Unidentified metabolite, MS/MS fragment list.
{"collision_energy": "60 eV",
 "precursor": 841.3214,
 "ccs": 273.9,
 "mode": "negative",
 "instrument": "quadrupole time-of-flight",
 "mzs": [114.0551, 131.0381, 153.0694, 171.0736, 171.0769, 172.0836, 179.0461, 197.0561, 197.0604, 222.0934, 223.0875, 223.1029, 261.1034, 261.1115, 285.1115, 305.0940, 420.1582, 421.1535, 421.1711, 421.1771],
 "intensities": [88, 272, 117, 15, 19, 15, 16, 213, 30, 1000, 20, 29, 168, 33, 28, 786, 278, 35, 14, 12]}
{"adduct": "[2M-H]-", "precursor_ion": "C46H45N6O10-", "formula": "C23H23N3O5", "rdbe": "14", "smiles": "N(CC(=O)N1CCCC1C(=O)O)C(=O)C1c2ccccc2C(=O)N1Cc1ccccc1", "name": "1-{2-[(2-benzyl-3-oxo-2,3-dihydro-1H-isoindol-1-yl)formamido]acetyl}pyrrolidine-2-carboxylic acid"}
